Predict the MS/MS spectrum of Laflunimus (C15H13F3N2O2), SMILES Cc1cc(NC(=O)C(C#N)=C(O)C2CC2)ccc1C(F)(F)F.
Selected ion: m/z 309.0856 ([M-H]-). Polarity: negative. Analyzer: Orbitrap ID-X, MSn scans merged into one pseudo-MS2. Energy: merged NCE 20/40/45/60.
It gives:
Major: 108.045 [C6H6NO-] 134.041 [C8H5FN-] 154.047 [C8H6F2N-] 309.084 [C15H12F3N2O2-]
Moderate: 40.019 [C2H2N-] 65.998 [C3NO-] 174.053 [C8H7F3N-]
Minor: 41.003 67.006 [C3HNO-] 67.019
